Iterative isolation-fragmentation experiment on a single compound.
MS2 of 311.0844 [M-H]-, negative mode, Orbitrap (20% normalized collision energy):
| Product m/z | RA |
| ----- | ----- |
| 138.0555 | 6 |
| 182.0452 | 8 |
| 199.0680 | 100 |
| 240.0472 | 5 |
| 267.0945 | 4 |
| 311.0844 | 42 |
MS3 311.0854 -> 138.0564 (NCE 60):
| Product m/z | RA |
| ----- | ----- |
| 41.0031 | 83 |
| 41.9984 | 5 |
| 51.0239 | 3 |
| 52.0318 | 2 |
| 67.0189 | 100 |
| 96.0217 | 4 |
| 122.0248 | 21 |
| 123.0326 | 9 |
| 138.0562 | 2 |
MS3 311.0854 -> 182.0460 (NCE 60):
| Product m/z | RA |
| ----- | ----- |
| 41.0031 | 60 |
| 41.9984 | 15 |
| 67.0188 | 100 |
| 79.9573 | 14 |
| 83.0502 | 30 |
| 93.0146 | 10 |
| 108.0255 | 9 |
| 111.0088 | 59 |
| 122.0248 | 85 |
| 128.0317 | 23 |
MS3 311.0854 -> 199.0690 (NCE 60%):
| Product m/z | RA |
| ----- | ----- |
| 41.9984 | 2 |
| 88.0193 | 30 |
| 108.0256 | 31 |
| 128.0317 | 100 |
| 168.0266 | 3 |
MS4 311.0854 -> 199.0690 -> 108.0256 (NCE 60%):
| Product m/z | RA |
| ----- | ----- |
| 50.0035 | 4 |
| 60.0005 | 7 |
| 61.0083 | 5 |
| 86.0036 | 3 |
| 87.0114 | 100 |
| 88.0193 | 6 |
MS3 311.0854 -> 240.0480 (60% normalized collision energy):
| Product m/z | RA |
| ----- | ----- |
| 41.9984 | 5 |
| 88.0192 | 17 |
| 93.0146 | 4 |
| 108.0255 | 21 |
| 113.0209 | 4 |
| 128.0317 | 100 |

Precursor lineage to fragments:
C14H13F2N2O4- -(C7H5F2NO2)-> C7H8NO2-
C14H13F2N2O4- -(C6H5F2N)-> C8H8NO4-
C14H13F2N2O4- -(C5H4O3)-> C9H9F2N2O- -(C3H6FNO)-> C6H3FN-
Which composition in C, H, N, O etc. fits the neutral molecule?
C14H14F2N2O4
2D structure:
CN(CC(=O)Nc1cc(F)cc(F)c1)C(=O)C1CC1C(=O)O
